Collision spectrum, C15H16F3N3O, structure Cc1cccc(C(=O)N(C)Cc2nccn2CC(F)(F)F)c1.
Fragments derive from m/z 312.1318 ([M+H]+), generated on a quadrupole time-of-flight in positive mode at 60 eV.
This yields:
Abundant [> 30 %]: [91.0544]
Less abundant [5–30 %]: [163.0483	119.0494	65.0388]
